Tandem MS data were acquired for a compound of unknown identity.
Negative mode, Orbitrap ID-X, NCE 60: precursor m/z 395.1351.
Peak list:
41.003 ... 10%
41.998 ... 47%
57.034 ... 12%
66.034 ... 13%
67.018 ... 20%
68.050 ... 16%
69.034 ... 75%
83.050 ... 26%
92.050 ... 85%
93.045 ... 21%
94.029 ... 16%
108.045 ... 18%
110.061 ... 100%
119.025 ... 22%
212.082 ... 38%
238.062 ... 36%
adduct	[M+HCOO]-
formula	C19H18N4O3
smiles	O=C(Cc1c(C)noc1C)Nc1cccc(C(=O)Nc2ccccn2)c1
name	3-[2-(3,5-dimethyl-1,2-oxazol-4-yl)acetamido]-N-(pyridin-2-yl)benzamide
